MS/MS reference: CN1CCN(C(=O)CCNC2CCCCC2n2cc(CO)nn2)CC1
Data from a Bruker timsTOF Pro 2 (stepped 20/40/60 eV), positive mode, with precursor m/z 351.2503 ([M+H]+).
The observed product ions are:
(79.054 | 83)
(81.070 | 195)
(98.097 | 116)
(99.093 | 84)
(101.107 | 218)
(110.097 | 429)
(112.076 | 103)
(125.108 | 93)
(127.087 | 150)
(152.107 | 117)
(155.118 | 367)
(181.134 | 250)
(252.207 | 135)
(279.218 | 220)
(305.234 | 449)
(351.251 | 1000)
Ion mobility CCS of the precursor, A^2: 192.2
